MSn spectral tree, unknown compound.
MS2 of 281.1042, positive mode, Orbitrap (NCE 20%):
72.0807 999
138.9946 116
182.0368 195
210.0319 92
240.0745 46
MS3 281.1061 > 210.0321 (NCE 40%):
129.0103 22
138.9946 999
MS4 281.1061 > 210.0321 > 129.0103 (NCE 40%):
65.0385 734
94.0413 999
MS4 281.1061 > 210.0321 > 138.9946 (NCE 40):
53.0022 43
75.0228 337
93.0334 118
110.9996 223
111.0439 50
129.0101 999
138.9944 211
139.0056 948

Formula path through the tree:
C14H18ClN2O2+ -(C4H9N)-> C10H9ClNO2+ -(C3H5NO)-> C7H4ClO+
- Ion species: [M+H]+
- Molecular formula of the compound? C14H17ClN2O2
- Molecular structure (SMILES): CC(NC(=O)c1ccc(Cl)cc1)C(=O)N1CCCC1
